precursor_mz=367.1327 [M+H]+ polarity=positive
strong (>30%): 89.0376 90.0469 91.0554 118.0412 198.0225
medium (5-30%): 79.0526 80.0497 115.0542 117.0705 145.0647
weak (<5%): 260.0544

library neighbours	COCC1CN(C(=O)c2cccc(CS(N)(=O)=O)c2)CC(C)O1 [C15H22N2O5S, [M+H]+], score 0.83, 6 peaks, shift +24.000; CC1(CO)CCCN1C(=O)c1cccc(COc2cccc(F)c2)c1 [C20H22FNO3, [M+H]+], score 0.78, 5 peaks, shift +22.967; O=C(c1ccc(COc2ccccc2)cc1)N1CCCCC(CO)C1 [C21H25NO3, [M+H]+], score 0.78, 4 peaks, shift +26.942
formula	C17H22N2O5S
precursor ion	C17H23N2O5S+
diagnostic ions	91.0554 = benzyl/tropylium
smiles	NS(=O)(=O)Cc1cccc(C(=O)N2C(C(=O)O)CC3CCCCC32)c1
instrument	Bruker timsTOF Pro 2
collision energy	60 eV
ccs	201.5
